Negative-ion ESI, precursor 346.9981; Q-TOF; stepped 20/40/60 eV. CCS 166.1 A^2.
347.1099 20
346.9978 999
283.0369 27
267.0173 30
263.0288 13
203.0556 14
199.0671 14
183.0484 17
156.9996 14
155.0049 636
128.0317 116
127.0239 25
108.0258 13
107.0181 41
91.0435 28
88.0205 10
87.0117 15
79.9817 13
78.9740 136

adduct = [M-H]-
formula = C12H10F2N2O4S2
smiles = NS(=O)(=O)c1cccc(S(=O)(=O)Nc2ccc(F)cc2F)c1
